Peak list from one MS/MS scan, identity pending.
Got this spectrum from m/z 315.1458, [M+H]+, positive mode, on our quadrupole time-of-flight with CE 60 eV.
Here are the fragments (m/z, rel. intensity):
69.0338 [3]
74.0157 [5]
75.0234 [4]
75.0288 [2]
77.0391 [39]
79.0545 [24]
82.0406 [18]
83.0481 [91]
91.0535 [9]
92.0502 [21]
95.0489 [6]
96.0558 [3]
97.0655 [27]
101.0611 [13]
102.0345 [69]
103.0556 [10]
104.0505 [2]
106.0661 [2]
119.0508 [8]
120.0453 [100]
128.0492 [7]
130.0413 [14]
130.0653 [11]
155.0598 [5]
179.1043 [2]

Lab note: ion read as [M+H]+, so M = 315.1458 - 1.0073 = 314.1385 Da.
Taking C16H18N4O3 from the 41 candidates at 10 ppm (+2.0 ppm error, RDBE 10).
Given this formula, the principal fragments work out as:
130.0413 C7H4N3+, loss of C9H15NO3
120.0453 C7H6NO+, loss of C9H13N3O2
102.0345 C7H4N+, loss of C9H15N3O3
97.0655 C6H9O+, loss of C10H10N4O2
92.0502 C6H6N+, loss of C10H13N3O3
83.0481 C5H7O+, loss of C11H12N4O2
82.0406 C3H4N3+, loss of C13H15NO3
79.0545 C6H7+, loss of C10H12N4O3
77.0391 C6H5+, loss of C10H14N4O3; phenyl
What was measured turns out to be N#Cc1ccccc1OCc1cn(CC2(O)CCCOC2)nn1, i.e. C16H18N4O3.
